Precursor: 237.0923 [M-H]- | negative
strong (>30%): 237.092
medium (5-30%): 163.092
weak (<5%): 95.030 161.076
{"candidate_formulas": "C8H16ClFN4O (-0.4 ppm), C9H14N6S (-2.1 ppm), C6H12F2N6O2 (+2.5 ppm), C8H18N2O4S (+3.6 ppm), C13H15FO3 (-4.0 ppm); 10 CHNOPSFCl formulas within 5 ppm", "formula": "C13H15FO3", "fragments": "163.092 C11H12F-", "smiles": "O=C(O)C1(Cc2ccc(F)cc2)CCOCC1", "instrument": "Orbitrap ID-X", "collision_energy": "merged NCE 20/30/60"}
